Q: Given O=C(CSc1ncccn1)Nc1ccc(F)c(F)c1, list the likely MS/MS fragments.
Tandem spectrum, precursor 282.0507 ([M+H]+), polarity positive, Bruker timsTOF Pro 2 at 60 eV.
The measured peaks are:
66.034:46|67.042:59|70.995:39|71.990:350|79.029:149|81.045:163|84.986:266|98.006:1000|100.002:36|114.027:38|115.035:35|125.017:593
